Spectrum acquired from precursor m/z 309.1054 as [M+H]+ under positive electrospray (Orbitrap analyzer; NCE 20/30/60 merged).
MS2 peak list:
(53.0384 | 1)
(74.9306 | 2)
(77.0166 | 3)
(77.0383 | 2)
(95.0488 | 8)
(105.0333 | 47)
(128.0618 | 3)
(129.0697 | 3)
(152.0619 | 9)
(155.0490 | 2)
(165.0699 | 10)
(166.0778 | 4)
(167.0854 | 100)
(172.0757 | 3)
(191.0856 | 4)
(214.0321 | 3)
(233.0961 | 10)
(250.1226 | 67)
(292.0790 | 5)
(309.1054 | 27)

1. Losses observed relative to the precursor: H3N (ammonia) to 292.0790
2. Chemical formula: C18H16N2OS
3. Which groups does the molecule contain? ketone; benzene ring
4. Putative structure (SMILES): CC1=C(C(=O)c2ccccc2)C(c2ccccc2)NC(=S)N1
